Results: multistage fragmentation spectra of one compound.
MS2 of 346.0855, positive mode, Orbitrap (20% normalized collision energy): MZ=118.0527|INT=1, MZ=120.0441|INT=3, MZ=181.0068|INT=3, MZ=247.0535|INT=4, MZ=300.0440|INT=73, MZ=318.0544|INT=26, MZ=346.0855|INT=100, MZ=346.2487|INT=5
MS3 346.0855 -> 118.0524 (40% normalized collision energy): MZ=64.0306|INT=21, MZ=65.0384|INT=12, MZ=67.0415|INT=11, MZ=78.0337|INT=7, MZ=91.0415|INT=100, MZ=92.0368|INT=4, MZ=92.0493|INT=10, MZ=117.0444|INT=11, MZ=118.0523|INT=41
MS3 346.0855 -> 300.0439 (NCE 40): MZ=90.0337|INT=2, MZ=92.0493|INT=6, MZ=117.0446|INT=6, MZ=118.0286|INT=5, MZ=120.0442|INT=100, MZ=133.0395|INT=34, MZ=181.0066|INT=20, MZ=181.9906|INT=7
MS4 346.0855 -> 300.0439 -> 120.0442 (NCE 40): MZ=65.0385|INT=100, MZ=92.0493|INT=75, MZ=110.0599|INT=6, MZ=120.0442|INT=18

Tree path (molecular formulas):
C16H16N3O4S+ -(C9H10NO4S)-> C7H6N2+
C16H16N3O4S+ -(C2H6O)-> C14H10N3O3S+ -(C7H4N2O2S)-> C7H6NO+
How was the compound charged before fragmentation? [M+H]+
Formula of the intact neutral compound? C16H15N3O4S
Any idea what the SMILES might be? CCOC(=O)c1ccc(NS(=O)(=O)c2c[nH]c3ncccc23)cc1
